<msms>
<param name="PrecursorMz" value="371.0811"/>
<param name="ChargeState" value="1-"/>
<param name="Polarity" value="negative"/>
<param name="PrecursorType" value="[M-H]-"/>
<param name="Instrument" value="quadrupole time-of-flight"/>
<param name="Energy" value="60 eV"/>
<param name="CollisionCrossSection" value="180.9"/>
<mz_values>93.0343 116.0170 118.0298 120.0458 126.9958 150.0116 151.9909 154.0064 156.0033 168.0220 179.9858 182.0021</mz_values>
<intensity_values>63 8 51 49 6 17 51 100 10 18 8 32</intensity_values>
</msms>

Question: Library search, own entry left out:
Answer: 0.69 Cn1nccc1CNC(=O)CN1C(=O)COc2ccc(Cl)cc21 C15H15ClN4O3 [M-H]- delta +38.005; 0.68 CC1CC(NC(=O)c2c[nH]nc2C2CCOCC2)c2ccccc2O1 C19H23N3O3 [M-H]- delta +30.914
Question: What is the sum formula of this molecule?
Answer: C19H17ClN2O4
Question: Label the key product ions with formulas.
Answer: 154.0064 C7H5ClNO-, 151.9909 C7H3ClNO-, 120.0458 C7H6NO-, 118.0298 C7H4NO-, 93.0343 C6H5O-
Question: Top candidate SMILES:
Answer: O=C(CN1C(=O)COc2ccc(Cl)cc21)NC1CCOc2ccccc21
